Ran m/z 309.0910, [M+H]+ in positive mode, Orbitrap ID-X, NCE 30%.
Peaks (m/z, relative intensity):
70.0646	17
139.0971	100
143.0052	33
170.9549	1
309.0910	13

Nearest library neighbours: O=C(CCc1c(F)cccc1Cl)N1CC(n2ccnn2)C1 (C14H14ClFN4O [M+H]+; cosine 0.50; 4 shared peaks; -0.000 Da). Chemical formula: C14H14ClFN4O. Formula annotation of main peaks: 143.0052 C7H5ClF+; 139.0971 C6H11N4+; 70.0646 C4H8N+. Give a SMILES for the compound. O=C(Cc1c(F)cccc1Cl)N1CCC(n2nccn2)C1.
